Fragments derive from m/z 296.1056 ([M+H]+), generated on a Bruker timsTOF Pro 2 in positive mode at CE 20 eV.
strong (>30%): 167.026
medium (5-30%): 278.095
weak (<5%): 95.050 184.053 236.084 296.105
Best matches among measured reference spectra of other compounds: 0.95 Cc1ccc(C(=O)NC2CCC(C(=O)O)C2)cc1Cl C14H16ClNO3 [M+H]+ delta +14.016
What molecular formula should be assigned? C15H18ClNO3
What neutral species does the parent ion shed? H2O (water) to 278.095; C2H4O2 (acetic acid) to 236.084
Proposed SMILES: Cc1ccc(C(=O)NC2(CC(=O)O)CCC2)c(Cl)c1C
Identified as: 2-[1-(2-chloro-3,4-dimethylbenzamido)cyclobutyl]acetic acid
